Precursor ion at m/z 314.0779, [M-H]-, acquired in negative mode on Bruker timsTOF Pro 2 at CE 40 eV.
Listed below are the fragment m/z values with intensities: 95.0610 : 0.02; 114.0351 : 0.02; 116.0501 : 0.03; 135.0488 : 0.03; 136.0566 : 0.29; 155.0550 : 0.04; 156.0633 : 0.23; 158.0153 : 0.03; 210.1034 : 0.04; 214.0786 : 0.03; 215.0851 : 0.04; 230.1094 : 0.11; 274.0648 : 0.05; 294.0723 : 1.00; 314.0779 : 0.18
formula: C13H15F2N3O2S
smiles: Cc1cnn(C)c1S(=O)(=O)Nc1cccc(C(C)(F)F)c1
